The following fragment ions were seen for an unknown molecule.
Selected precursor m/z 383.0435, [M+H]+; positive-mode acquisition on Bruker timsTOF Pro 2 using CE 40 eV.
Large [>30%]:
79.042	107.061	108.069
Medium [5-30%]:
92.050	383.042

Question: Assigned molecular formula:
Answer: C16H19BrN2O2S
Question: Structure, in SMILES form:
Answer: CC(C)c1cc(Br)c(C)cc1S(=O)(=O)NCc1cccnc1
